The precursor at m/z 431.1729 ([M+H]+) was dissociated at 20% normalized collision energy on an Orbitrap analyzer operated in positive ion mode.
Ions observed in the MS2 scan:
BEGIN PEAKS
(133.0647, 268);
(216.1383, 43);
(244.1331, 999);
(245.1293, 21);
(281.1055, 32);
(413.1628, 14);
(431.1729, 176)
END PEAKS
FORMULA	C23H27ClN2O4
PRECURSOR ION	C23H28ClN2O4+
GROUPS	amide, methoxy, benzene ring, piperidine, aryl chloride
SMILES	COc1cc(OC)c(NC(=O)C2CCCN(C(=O)c3cc(C)cc(C)c3)C2)cc1Cl
NAME	N-(5-chloro-2,4-dimethoxyphenyl)-1-(3,5-dimethylbenzoyl)piperidine-3-carboxamide
